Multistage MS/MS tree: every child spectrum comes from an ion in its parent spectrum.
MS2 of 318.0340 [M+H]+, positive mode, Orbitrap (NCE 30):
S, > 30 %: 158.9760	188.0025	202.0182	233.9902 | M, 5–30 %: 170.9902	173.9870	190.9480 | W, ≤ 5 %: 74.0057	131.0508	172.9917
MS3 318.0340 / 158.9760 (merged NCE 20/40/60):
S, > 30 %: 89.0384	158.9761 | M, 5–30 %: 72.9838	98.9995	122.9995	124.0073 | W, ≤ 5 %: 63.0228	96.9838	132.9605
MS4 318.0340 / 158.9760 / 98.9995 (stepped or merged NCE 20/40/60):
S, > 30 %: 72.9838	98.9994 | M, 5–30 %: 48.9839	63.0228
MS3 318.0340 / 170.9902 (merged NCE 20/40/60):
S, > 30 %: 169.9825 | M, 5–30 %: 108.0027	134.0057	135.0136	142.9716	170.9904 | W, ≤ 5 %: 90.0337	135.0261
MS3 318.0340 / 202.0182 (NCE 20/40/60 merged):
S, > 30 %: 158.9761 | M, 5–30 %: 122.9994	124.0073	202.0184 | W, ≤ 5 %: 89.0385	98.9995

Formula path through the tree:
C11H14Cl2N5S+, minus C4H9N5S gives C7H5Cl2+, minus C2HCl gives C5H4Cl+
Composition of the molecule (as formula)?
C11H13Cl2N5S
Best-matching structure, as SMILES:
S(CCNCc1c(Cl)cccc1Cl)c1nnnn1C
